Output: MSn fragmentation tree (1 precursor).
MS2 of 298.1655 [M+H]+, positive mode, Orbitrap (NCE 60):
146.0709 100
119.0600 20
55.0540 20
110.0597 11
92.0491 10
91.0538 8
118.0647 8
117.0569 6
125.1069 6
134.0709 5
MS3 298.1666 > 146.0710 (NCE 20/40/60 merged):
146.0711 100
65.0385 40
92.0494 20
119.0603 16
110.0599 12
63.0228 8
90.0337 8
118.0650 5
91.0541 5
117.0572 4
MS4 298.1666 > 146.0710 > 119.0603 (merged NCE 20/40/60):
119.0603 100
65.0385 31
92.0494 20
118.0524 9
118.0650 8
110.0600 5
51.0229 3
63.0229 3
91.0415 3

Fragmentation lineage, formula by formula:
C16H20N5O+ -(C8H12N2O)-> C8H8N3+ -(CHN)-> C7H7N2+
Question: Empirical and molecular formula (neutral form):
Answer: C16H19N5O
Question: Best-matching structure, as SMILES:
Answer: Cc1cnc2c(cnn2Cc2nc(C3CCCCC3)no2)c1
